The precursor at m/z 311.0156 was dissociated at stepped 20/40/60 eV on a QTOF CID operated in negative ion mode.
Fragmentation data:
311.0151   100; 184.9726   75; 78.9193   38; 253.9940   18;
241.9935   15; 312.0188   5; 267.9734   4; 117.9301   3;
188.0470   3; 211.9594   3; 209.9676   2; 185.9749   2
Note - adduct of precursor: [M-H]-. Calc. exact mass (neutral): 312.0222. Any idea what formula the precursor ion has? C11H12BrN4O2-. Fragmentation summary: 267.9734 C9H7BrN3O2-; 253.9940 C9H9BrN3O-; 241.9935 C8H9BrN3O-; 184.9726 C6H6BrN2-; 78.9193 Br-. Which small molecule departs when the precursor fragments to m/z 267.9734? C2H5N. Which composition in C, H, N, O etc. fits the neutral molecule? C11H13BrN4O2. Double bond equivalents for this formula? 7. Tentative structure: CN1CN(C(=O)c2[nH]nc(C3CC3)c2Br)CC1=O.
